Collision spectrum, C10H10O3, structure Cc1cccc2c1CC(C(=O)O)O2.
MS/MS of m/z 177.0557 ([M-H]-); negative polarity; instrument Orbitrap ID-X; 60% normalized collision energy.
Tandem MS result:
mz=130.042 intensity=56 label=C9H6O- / mz=131.050 intensity=81 label=C9H7O- / mz=133.065 intensity=100 label=C9H9O-
